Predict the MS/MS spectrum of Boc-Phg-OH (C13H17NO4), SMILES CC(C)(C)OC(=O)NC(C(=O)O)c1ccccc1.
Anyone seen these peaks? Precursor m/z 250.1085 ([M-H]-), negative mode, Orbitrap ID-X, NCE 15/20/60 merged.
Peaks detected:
41.998	253	CNO-
57.034	197	C3H5O-
57.993	66	CNO2-
73.065	218	C4H9O-
90.034	28
102.034	104	C7H4N-
104.050	743	C7H6N-
118.029	53	C7H4NO-
132.044	999	C8H6NO-
149.047	32	C8H7NO2-
150.055	97	C8H8NO2-
164.034	21	C8H6NO3-
176.034	170	C9H6NO3-
206.117	249	C12H16NO2-
